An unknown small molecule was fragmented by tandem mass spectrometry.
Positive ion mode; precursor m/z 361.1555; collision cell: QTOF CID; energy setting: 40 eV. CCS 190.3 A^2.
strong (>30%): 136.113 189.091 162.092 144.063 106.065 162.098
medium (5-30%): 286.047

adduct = [M+Na]+
formula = C17H26N2O3S
smiles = Cc1cc(C(=O)NC2CCCCC2S(C)(=O)=O)c(C)n1C1CC1
